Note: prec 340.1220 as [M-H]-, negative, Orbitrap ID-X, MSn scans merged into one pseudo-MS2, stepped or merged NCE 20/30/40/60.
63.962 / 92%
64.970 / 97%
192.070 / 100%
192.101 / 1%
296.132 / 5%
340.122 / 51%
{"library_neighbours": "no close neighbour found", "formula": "C16H23NO5S", "smiles": "Cc1cc(C(=O)O)cc(S(=O)(=O)N(C)CC2CCCOC2)c1C"}
